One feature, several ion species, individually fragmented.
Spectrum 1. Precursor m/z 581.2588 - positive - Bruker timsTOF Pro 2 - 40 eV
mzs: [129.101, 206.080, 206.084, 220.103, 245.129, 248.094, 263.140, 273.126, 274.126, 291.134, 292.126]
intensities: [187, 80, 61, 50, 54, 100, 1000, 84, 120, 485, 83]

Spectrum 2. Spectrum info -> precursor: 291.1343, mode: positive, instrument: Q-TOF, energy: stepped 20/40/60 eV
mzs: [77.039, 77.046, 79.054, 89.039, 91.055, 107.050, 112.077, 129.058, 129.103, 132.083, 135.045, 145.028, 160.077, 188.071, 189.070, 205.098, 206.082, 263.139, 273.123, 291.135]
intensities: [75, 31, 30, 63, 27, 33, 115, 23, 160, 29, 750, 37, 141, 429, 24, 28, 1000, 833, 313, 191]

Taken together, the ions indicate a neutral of 290.1258 from 581.2588 as [2M+H]+; 290.1270 from 291.1343 as [M+H]+.
1. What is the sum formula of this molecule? C15H18N2O4
2. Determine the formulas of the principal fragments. from the [M+H]+ precursor, 273.123 C15H17N2O3+; 263.139 C14H19N2O3+; 206.082 C11H12NO3+; 188.071 C11H10NO2+; 135.045 C8H7O2+
3. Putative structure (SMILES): CC1(C)C(=O)NCCN1C(=O)Cc1cccc(C(=O)O)c1
